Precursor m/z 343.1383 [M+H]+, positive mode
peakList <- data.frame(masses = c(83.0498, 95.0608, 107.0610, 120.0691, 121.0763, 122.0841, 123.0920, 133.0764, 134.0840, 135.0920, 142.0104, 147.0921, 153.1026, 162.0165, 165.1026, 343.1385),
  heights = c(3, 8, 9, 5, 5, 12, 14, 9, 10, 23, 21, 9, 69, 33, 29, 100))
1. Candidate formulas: C18H19FN4S (-1.2 ppm), C15H17F3N4O2 (+1.9 ppm), C14H21F3O6 (+5.8 ppm), C10H24ClN6O3P (-7.5 ppm), C15H29Cl2O2P (+8.2 ppm); 69 CHNOPSFCl formulas within 10 ppm
2. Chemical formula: C15H17F3N4O2
3. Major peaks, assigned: 165.1026 C9H13N2O+, 162.0165 C6H3F3NO+, 153.1026 C8H13N2O+
4. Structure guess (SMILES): Cn1ccnc1C1OCCC1CNC(=O)c1c[nH]c(C(F)(F)F)c1
5. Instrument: Bruker timsTOF Pro 2
6. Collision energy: 20/40/60 eV combined
7. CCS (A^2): 178.2
